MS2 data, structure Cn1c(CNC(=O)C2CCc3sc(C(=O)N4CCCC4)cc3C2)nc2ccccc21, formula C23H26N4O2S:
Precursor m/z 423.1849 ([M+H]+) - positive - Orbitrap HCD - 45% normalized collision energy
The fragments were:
**Minor, below 5%** 242.0725
**Intermediate, 5-30%** 98.0598 / 135.0262 / 137.0419 / 163.0212 / 188.0818 / 234.0949 / 423.1842
**Dominant, above 30% of base peak** 145.0759 / 162.1025 / 324.1164 / 352.1109
